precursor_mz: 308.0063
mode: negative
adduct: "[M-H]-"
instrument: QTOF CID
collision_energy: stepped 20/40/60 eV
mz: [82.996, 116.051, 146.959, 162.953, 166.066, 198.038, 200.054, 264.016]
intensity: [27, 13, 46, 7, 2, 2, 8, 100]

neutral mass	309.0129
precursor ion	C13H10NO4S2-
neutral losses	CO2 (carbon dioxide) to 264.016
formula	C13H11NO4S2
rdbe	9
smiles	O=C(O)c1cccc2c1N(S(=O)(=O)c1ccsc1)CC2
